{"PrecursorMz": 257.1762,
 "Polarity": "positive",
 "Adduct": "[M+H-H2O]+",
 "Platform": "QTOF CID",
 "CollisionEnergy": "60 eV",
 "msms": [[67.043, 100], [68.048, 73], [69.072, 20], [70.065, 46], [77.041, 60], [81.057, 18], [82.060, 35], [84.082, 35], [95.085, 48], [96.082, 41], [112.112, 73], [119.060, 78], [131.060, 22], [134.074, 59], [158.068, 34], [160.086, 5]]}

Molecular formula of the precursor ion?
C15H21N4+
Motif-indicating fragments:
84.082 = tetrahydropyridinium (piperidine type)
Provide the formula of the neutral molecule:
C15H22N4O
How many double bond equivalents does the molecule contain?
7
What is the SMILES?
CC(N)C1CCCCN1C(=O)c1ccnc(C2CC2)n1
